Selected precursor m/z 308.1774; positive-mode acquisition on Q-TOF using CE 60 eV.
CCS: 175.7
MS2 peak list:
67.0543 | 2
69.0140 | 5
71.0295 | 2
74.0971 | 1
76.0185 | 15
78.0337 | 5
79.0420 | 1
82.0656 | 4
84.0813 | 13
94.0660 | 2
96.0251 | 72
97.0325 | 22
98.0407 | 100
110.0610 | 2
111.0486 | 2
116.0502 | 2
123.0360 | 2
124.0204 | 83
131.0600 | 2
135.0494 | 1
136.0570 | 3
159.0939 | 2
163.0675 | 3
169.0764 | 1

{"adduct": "[M+H]+", "neutral_mass": "307.1696", "fragments": "124.0204 C6H3FNO+, 98.0407 C5H5FN+, 97.0325 C5H4FN+, 96.0251 C5H3FN+, 76.0185 C5H2N+", "formula": "C16H22FN3O2", "smiles": "CC(C)N(C)C(=O)C1CCCN(C(=O)c2ccncc2F)C1"}
